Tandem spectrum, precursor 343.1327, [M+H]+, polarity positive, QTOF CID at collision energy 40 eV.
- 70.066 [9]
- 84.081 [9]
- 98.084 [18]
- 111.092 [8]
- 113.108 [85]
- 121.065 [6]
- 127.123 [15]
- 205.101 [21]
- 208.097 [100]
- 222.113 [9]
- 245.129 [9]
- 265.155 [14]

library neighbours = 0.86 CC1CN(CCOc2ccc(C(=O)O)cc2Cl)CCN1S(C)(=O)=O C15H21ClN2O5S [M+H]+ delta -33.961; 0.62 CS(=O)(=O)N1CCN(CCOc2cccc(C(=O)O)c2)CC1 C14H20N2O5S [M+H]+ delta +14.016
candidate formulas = C15H22N2O5S (+1.4 ppm), C16H18N6OS (-2.5 ppm), C8H17ClF2N10O (+3.2 ppm), C21H17F3O (+6.6 ppm); 75 CHNOPSFCl formulas within 10 ppm
formula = C15H22N2O5S
fragments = 265.155 C14H21N2O3+, 208.097 C11H14NO3+, 205.101 C8H17N2O2S+, 127.123 C7H15N2+, 113.108 C6H13N2+, 98.084 C5H10N2+, 84.081 C5H10N+, 70.066 C4H8N+
groups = carboxylic acid, tertiary amine, sulfonamide, benzene ring, piperazine
smiles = CC1CN(CCOc2cccc(C(=O)O)c2)CCN1S(C)(=O)=O
